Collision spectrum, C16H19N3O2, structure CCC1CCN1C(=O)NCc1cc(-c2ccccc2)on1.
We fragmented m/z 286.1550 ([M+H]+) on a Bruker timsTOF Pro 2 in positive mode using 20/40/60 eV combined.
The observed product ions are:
175.087 999
201.066 518
105.034 267
130.066 220
77.039 166
103.055 153
158.061 123
112.076 113
69.070 46
146.061 38
84.081 37
286.155 32
91.055 28
128.050 22
